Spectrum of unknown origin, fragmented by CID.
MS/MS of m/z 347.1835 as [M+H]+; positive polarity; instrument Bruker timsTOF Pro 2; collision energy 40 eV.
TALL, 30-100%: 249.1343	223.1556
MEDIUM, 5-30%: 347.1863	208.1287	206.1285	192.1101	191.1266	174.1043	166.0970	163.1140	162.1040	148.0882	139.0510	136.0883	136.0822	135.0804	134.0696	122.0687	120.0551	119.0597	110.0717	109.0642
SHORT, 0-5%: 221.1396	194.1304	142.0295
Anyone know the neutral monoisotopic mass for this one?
346.1753
Precursor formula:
C16H23N6O3+
Give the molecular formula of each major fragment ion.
249.1343 C12H17N4O2+, 223.1556 C11H19N4O+, 110.0717 C5H8N3+
What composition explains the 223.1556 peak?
C11H19N4O+
To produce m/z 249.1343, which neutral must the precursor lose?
C4H6N2O
What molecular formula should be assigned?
C16H22N6O3
Compute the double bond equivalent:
9
What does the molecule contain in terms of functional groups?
amide, methoxy, pyrrolidine, pyrazole, pyrimidine
Structure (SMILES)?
COc1c(C(=O)NCC2CC(OC)CN2c2ccncn2)cnn1C
